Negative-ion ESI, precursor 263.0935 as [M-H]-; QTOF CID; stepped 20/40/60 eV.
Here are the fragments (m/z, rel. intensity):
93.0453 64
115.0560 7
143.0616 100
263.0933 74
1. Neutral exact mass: 264.1011
2. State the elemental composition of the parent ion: C15H11N4O-
3. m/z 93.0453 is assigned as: C5H5N2-
4. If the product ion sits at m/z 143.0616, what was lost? C6H4N2O
5. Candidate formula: C15H12N4O
6. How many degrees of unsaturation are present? 12
7. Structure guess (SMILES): O=C(Nc1ccncc1)c1c[nH]nc1-c1ccccc1
